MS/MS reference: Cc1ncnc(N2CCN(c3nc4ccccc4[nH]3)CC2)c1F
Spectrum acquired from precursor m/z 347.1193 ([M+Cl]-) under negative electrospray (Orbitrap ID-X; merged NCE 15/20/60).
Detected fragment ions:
m/z = 311.142 | h = 100 / m/z = 184.087 | h = 5 / m/z = 158.071 | h = 21 / m/z = 126.047 | h = 74
